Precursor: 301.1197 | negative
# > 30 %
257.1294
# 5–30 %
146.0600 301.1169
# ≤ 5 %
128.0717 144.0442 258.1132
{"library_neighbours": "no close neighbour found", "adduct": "[M-H]-", "formula": "C16H18N2O4", "fragments": "257.1294 C15H17N2O2-; 146.0600 C9H8NO-", "neutral_losses": "CO2 (carbon dioxide) to 257.1294", "groups": "carboxylic acid, amide, lactam, benzene ring, pyrrolidine", "smiles": "O=C(O)CC1CCCN1C(=O)CN1Cc2ccccc2C1=O", "instrument": "Bruker timsTOF Pro 2", "collision_energy": "20 eV", "ccs": "182.5"}
